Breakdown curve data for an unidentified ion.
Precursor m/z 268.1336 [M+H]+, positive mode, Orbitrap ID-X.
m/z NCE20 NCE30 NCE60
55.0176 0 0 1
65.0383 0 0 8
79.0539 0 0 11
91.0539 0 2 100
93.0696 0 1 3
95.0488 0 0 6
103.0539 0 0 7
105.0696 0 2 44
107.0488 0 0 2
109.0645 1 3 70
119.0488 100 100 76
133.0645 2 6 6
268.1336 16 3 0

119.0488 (C8H7O+) rules the low-energy spectrum, and 91.0539 (C7H7+) rules the high-energy one.
Fragments	119.0488 C8H7O+, 109.0645 C7H9O+, 105.0696 C8H9+, 91.0539 C7H7+, 79.0539 C6H7+
Formula	C17H17NO2
Smiles	Cc1cccc(C(=O)NC2COc3ccccc3C2)c1
